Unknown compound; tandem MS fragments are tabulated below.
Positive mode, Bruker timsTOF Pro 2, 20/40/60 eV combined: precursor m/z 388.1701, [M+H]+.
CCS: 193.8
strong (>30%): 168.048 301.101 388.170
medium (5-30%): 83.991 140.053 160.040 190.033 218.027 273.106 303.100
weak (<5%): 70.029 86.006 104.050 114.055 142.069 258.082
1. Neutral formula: C20H25N3O3S
2. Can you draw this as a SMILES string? Cc1c(NC(=O)c2cnc(C(C)(C)C)s2)cccc1C(=O)N1CCOCC1
